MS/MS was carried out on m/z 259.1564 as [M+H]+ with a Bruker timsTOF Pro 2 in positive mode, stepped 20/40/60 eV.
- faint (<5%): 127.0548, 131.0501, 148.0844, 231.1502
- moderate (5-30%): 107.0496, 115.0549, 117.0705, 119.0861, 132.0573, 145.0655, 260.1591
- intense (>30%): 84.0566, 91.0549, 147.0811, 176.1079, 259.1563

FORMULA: C14H18N4O
SMILES: Cn1nncc1CNCC1CCOc2ccccc21
